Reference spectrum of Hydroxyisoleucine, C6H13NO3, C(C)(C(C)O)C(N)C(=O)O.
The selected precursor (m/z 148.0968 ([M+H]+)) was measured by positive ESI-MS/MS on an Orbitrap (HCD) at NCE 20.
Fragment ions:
M/Z	Relative	Annotation
57.0697	30	C4H9+
58.0650	352	C3H8N+
67.0540	24	C5H7+
74.0234	1000	C2H4NO2+
84.0806	373	C5H10N+
86.0962	26	C5H12N+
95.0490	51	C6H7O+
102.0912	160	C5H12NO+
113.0596	65	C6H9O2+
130.0862	128	C6H12NO2+
148.0968	83	C6H14NO3+
